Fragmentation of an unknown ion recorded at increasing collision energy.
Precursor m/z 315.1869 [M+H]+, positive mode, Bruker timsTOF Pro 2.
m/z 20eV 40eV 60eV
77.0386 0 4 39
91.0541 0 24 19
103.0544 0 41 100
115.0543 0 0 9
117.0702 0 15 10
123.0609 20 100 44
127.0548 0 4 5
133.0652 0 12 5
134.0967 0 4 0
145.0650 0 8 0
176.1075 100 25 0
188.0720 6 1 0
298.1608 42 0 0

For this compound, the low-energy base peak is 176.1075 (C11H14NO+) and the high-energy base peak is 103.0544 (C8H7+).
Question: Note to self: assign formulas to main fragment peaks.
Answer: 298.1608 C19H21FNO+; 176.1075 C11H14NO+; 123.0609 C8H8F+; 117.0702 C9H9+; 103.0544 C8H7+; 91.0541 C7H7+; 77.0386 C6H5+
Question: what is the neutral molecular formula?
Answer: C19H23FN2O
Question: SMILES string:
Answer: CC(c1ccc(F)cc1)N(C)C(=O)CCC(N)c1ccccc1
